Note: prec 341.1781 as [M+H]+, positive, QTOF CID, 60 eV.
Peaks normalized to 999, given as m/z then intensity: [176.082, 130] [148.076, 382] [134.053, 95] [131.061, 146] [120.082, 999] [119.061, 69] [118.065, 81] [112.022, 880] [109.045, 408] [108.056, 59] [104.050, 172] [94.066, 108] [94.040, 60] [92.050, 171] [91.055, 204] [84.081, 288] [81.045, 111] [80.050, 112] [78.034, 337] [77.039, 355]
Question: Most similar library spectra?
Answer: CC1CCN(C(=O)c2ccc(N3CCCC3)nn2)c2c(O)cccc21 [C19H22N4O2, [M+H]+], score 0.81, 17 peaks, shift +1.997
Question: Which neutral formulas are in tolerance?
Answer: C11H23ClF2N8 (+1.8 ppm), C19H21FN4O (+2.6 ppm), C19H29FS2 (+4.0 ppm), C14H27F2N2O3P (-5.6 ppm); 43 CHNOPSFCl formulas within 10 ppm
Question: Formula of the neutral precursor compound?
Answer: C19H21FN4O
Question: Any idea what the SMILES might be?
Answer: O=C(c1ccc(N2CCCC2)nn1)N1CCCC1c1cccc(F)c1
